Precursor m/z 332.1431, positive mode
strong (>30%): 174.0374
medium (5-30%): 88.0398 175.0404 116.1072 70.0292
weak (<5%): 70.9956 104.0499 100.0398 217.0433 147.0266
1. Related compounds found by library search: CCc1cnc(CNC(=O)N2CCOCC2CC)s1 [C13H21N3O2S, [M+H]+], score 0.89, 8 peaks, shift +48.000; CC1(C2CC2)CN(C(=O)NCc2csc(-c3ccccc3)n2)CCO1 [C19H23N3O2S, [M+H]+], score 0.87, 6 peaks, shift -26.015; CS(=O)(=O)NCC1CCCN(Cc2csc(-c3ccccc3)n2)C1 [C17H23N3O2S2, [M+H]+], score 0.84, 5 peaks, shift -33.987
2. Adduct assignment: [M+H]+
3. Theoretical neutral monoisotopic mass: 331.1354
4. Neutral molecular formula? C17H21N3O2S
5. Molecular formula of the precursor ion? C17H22N3O2S+
6. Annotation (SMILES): c1ccccc1-c1nc(CNC(=O)N2CCOCCC2C)cs1
7. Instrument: Bruker timsTOF Pro 2
8. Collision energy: 40 eV
9. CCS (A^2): 179.1
